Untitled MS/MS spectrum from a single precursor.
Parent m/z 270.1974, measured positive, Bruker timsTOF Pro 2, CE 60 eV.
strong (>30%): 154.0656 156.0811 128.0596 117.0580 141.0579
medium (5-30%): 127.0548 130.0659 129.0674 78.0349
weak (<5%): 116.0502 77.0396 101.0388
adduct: [M+H]+
formula: C17H23N3
groups: primary amine; tertiary amine; benzene ring; pyridine; pyrrolidine
smiles: c1c(CN2CC(C)C(CN)C2)cc2cccnc2c1C
